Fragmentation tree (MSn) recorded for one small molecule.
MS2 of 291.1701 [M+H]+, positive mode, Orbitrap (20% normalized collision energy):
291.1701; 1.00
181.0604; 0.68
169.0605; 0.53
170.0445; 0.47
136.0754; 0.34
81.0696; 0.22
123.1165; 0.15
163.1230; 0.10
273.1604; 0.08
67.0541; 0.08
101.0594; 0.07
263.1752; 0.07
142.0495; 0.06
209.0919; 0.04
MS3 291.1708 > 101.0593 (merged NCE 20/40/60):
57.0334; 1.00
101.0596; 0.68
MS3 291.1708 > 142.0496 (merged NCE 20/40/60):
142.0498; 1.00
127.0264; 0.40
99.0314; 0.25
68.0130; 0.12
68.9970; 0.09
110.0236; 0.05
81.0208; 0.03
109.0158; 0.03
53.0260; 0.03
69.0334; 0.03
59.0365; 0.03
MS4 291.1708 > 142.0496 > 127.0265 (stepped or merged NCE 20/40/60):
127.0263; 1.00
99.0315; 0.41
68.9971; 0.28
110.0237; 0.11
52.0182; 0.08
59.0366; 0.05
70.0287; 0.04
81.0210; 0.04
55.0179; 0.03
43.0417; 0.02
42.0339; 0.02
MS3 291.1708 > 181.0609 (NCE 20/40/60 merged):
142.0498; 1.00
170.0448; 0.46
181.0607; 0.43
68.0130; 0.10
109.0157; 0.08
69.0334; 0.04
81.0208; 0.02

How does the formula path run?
C16H23N2O3+ -(C8H14)-> C8H9N2O3+
Q: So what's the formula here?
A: C16H22N2O3
Q: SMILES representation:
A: COc1c[nH]c(C(=O)NC2CC2C2CCCCC2)cc1=O
